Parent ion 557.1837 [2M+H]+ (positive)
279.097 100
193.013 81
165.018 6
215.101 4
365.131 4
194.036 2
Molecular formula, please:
C14H15FN2OS
Formula, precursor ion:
C28H31F2N4O2S2+
Moieties:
amide, primary amine, benzene ring, pyrrolidine, thiophene, aryl fluoride
Annotation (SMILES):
Cc1c(C(=O)N2CCC(N)C2)sc2cccc(F)c12
Which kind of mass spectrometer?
Bruker timsTOF Pro 2
Collision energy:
20/40/60 eV combined
CCS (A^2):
224.1
